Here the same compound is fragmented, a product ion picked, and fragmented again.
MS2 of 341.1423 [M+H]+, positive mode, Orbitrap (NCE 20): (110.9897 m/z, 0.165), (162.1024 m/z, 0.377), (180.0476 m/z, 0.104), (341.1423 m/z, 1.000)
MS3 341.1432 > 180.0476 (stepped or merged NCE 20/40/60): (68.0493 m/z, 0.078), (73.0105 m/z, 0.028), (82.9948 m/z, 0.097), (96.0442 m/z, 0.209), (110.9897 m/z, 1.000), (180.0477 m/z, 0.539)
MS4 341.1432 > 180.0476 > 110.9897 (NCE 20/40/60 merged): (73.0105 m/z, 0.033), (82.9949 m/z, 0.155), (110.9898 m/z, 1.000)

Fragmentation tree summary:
C18H21N4OS+ -(C9H11N3)-> C9H10NOS+ -(C4H7N)-> C5H3OS+
Which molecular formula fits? C18H20N4OS. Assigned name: 3-{2-PROPYL-3H-IMIDAZO[4,5-B]PYRIDIN-3-YL}-1-(THIOPHENE-3-CARBONYL)PYRROLIDINE. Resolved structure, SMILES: CCCc1nc2cccnc2n1C1CCN(C(=O)c2ccsc2)C1.
